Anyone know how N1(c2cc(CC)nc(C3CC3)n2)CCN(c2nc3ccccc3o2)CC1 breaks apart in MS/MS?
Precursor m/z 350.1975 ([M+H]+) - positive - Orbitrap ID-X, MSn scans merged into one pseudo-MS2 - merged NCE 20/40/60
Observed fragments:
53.039 Th / 6 C4H5+ | 56.049 Th / 5 C3H6N+ | 65.038 Th / 5 | 68.049 Th / 13 C4H6N+ | 80.049 Th / 4 | 90.034 Th / 4 C6H4N+ | 123.091 Th / 4 | 147.092 Th / 6 C9H11N2+ | 161.071 Th / 13 C9H9N2O+ | 161.095 Th / 5 C9H11N3+ | 161.107 Th / 5 C10H13N2+ | 163.123 Th / 4 C10H15N2+ | 187.086 Th / 30 C11H11N2O+ | 190.134 Th / 83 C11H16N3+ | 216.150 Th / 30 C13H18N3+ | 350.197 Th / 100 C20H24N5O+
